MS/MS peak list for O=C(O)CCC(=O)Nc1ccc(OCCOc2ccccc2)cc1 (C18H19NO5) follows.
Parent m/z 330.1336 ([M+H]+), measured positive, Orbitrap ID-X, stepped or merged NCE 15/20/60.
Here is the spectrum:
Intense [>30%] at m/z 91.0540 [C7H7+] / 230.1176 [C14H16NO2+] / 312.1230 [C18H18NO4+].
Moderate [5-30%] at m/z 55.0177 [C3H3O+] / 93.0696 [C7H9+] / 95.0489 [C6H7O+] / 103.0539 [C8H7+] / 108.0441 [C6H6NO+] / 108.0805 [C7H10N+] / 121.0646 [C8H9O+] / 132.0442 [C8H6NO+] / 134.0599 [C8H8NO+] / 136.0755 [C8H10NO+] / 218.0813 [C12H12NO3+] / 330.1333 [C18H20NO5+].
